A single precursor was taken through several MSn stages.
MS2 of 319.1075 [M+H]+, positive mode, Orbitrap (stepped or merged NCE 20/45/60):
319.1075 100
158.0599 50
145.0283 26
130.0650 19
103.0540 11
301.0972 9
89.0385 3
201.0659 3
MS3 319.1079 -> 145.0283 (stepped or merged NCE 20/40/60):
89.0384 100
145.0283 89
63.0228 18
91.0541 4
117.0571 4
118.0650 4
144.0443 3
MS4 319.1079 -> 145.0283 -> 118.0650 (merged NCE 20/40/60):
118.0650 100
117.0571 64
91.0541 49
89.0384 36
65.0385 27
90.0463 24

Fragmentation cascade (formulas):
C19H15N2O3+ -(C10H10N2O)-> C9H5O2+
What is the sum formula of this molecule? C19H14N2O3
Can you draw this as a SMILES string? O=C(NCc1cncc(-c2ccoc2)c1)c1cc2ccccc2o1
